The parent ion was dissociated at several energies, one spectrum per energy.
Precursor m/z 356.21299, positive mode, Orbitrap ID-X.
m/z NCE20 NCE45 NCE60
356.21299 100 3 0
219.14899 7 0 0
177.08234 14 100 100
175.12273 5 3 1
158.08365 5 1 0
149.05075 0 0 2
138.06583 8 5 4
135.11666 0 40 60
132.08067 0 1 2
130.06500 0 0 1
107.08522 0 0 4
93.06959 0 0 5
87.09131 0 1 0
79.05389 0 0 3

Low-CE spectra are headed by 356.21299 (C21H27FN3O+); high-CE spectra are headed by 177.08234 (C10H10FN2+).
{"adduct": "[M+H]+", "fragments": "177.08234 C10H10FN2+, 135.11666 C10H15+", "formula": "C21H26FN3O", "smiles": "Cn1c(CCNC(=O)C23CC4CC(CC(C4)C2)C3)nc2ccc(F)cc21"}
